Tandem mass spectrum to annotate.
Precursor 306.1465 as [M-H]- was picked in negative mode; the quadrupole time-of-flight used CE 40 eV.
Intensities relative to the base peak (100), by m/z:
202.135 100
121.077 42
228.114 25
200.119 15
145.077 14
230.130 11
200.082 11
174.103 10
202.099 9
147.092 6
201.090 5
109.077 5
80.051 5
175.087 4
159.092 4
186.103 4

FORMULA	C15H21N3O4
SMILES	CCc1nnc(C)cc1C(=O)N1CCCC1(COC)C(=O)O
